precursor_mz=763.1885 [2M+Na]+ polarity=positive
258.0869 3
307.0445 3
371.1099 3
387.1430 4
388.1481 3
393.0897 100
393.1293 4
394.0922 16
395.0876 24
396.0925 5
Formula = C16H17ClF2N4O2
Smiles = C1CCCN(C(=O)c2cc(F)c(F)cc2Cl)C1c1nc(COC)n[nH]1
Instrument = Bruker timsTOF Pro 2
Collision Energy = 20/40/60 eV combined
Ccs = 254.3
